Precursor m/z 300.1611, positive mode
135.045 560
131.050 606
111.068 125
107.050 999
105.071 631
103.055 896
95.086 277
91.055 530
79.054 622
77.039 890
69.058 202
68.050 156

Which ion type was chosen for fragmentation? [M+H]+. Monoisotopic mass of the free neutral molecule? 299.1521. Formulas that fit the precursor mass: C9H26N5O2PS (-2.2 ppm), C18H21NO3 (+5.6 ppm), C13H22ClN5O (+8.5 ppm), C12H26FNO4S (-9.5 ppm); 25 CHNOPSFCl formulas within 10 ppm. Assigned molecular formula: C18H21NO3. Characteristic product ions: 91.055 = benzyl/tropylium, 77.039 = phenyl. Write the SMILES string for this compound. N1(C(=O)CCc2ccc(C(=O)O)cc2)CC2CC=CCC2C1. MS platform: Bruker timsTOF Pro 2. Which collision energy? 60 eV. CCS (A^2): 172.9.
